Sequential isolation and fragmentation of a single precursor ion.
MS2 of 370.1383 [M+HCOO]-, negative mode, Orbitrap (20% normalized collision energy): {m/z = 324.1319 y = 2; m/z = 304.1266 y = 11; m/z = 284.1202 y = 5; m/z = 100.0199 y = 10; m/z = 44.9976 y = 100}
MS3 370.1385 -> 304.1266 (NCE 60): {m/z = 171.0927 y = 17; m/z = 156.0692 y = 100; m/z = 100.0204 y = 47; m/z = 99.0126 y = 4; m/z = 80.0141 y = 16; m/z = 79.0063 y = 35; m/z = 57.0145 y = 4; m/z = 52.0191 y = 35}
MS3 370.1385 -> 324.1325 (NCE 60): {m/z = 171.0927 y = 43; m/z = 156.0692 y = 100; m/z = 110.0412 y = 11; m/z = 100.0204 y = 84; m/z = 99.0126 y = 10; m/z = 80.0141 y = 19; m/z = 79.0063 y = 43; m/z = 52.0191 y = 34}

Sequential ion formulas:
C17H19F3N3O3- -(CH3FO2)-> C16H16F2N3O-
C17H19F3N3O3- -(CH2O2)-> C16H17F3N3O-
FORMULA: C16H18F3N3O
SMILES: Cn1nccc1-c1ccc(CCNC(=O)CCC(F)(F)F)cc1
